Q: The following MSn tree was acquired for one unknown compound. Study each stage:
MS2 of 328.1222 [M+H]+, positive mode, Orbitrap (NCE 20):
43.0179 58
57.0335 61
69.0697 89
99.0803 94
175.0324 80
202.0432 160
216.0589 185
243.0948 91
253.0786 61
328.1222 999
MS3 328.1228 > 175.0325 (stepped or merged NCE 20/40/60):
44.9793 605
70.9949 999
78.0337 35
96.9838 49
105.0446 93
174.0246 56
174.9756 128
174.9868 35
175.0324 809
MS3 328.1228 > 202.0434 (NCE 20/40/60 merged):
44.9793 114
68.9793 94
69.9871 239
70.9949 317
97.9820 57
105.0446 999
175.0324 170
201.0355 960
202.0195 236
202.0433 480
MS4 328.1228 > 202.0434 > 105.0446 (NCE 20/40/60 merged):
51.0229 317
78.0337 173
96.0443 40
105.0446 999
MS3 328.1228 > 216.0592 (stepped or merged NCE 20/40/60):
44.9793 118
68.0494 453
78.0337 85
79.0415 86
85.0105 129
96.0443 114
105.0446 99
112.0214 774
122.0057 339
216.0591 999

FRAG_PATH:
C16H18N5OS+ -(C6H10N2O)-> C10H8N3S+ -(C4H3NS)-> C6H5N2+
C16H18N5OS+ -(C5H8N2O)-> C11H10N3S+
What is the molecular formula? C16H17N5OS. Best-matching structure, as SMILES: CCC1(Cn2cc(-c3csc(-c4ccccn4)n3)nn2)COC1.
